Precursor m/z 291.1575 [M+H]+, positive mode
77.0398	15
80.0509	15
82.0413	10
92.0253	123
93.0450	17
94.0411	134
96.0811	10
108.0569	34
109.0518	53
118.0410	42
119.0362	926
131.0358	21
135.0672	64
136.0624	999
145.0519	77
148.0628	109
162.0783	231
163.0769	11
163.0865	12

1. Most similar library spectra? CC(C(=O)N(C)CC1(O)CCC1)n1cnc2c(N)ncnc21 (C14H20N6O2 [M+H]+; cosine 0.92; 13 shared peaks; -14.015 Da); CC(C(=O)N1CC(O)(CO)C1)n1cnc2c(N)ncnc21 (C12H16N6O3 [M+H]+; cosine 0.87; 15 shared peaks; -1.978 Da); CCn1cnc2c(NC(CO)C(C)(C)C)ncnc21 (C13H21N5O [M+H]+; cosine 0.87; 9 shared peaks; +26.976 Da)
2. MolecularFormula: C13H18N6O2
3. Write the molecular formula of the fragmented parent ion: C13H19N6O2+
4. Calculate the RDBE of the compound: 8
5. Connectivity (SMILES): COCC1(NC(=O)C(C)n2cnc3c(N)ncnc32)CC1
6. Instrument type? Bruker timsTOF Pro 2
7. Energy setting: 60 eV
8. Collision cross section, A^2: 173.4
